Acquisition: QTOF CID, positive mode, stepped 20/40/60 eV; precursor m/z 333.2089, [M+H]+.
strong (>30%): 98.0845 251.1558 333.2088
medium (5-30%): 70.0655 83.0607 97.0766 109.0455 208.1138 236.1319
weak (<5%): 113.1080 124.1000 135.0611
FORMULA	C18H25FN4O
SMILES	CN1CCN(CC(O)Cc2ccc(F)cc2)CC1c1nccn1C
